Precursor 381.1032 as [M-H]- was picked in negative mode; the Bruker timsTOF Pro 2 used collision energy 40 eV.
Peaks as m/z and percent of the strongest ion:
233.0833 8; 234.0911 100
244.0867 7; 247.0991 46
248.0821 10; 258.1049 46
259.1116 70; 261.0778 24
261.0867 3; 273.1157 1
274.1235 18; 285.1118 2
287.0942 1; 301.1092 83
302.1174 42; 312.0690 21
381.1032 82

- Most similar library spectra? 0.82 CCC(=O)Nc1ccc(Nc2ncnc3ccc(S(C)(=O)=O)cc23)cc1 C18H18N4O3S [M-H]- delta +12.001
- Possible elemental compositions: C19H18N4O3S (+1.3 ppm), C9H16F6N8S (-4.7 ppm), C11H17ClF2N8O3 (+6.4 ppm), C12H23N4O6PS (+7.5 ppm), C22H20FO3P (-7.7 ppm); 154 CHNOPSFCl formulas within 10 ppm
- Deduce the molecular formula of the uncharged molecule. C19H18N4O3S
- SMILES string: CS(=O)(=O)c1ccc2ncnc(Nc3ccc(NC(=O)C4CC4)cc3)c2c1
